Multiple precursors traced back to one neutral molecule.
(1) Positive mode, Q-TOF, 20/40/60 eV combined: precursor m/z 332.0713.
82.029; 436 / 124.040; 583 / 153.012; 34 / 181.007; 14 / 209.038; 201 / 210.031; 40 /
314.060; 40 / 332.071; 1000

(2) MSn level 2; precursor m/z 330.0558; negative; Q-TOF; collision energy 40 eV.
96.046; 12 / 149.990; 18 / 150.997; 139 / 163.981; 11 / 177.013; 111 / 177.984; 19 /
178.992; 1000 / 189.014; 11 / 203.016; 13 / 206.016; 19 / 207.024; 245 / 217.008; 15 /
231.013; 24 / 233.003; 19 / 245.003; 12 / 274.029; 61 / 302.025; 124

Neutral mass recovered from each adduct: 331.0640 from 332.0713 as [M+H]+, 331.0631 from 330.0558 as [M-H]-.
FORMULA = C15H13N3O4S
FRAGMENTS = from the [M-H]- precursor, 302.025 C13H8N3O4S-; 207.024 C9H7N2O2S-; 178.992 C7H3N2O2S-; 177.013 C8H5N2OS-; 150.997 C6H3N2OS-
SMILES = c12cc3sc(NC(=O)c4c(C)noc4C)nc3cc1OCCO2
